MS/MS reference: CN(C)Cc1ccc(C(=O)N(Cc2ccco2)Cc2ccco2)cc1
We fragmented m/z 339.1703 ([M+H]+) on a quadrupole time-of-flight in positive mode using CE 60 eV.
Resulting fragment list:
strong (>30%): 81.0342 90.0473 91.0549 118.0422 122.0246 128.0631 157.0662
medium (5-30%): 89.0394 94.0296 127.0555 184.0773
weak (<5%): 78.0346 115.0551 141.0714
Collision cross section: 192.5
